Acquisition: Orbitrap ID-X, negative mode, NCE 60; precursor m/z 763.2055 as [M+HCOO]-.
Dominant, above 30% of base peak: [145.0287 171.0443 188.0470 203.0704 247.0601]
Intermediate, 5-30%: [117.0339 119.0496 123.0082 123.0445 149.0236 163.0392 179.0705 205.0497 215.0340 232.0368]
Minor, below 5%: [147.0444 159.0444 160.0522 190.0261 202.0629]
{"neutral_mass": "718.2109", "diagnostic_ions": "163.0392 = coumarate", "formula": "C34H38O17", "smiles": "COc1cc(-c2c(C)cc(OC3OC(CO)C(O)C(O)C3O)cc2OC2OC(CO)C(O)C(O)C2OC(=O)C=Cc2ccc(O)cc2)oc(=O)c1", "name": "Aloenin B"}
